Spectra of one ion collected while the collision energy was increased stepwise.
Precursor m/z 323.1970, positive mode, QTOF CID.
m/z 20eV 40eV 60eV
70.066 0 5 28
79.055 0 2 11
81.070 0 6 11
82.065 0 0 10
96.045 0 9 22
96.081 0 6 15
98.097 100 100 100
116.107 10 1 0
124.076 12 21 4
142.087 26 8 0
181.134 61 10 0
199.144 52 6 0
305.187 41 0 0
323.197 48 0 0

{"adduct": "[M+H]+", "fragments": "305.187 C17H25N2O3+; 199.144 C10H19N2O2+; 181.134 C10H17N2O+; 142.087 C7H12NO2+; 124.076 C7H10NO+; 98.097 C6H12N+; 96.081 C6H10N+; 96.045 C5H6NO+", "formula": "C17H26N2O4", "smiles": "C1CN(C(=O)NCC(C)Oc2ccc(OC)cc2)CC(C)(O)C1"}
